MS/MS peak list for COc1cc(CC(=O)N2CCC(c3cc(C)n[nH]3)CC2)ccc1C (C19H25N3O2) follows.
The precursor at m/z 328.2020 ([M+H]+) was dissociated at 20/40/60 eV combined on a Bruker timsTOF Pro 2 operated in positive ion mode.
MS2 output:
strong (>30%): 166.1345 [C9H16N3+] 328.2025 [C19H26N3O2+] 135.0808 [C9H11O+]
medium (5-30%): 164.1186 [C9H14N3+] 109.0765 [C6H9N2+] 149.1079 [C9H13N2+] 95.0609 [C5H7N2+] 105.0704 [C8H9+]
